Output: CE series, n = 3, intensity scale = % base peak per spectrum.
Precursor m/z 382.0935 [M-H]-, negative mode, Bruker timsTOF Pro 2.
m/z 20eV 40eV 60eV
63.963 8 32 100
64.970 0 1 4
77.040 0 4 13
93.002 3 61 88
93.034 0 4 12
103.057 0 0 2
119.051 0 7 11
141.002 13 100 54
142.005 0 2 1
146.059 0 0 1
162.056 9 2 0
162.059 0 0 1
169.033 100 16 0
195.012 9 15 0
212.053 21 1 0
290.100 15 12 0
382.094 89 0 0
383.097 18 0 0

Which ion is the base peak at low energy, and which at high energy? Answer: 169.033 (C8H9O2S-) and 63.963 (O2S-), respectively.
Fragments	290.100 C16H14F2NO2-, 212.053 C10H8F2NO2-, 195.012 C9H7O3S-, 169.033 C8H9O2S-, 141.002 C6H5O2S-, 119.051 C8H7O-, 93.034 C6H5O-, 93.002 C2H5O2S-
Formula	C18H19F2NO4S
Smiles	CCS(=O)(=O)c1ccccc1C(=O)NC(C)c1cccc(OC(F)F)c1
Name	N-{1-[3-(difluoromethoxy)phenyl]ethyl}-2-(ethanesulfonyl)benzamide
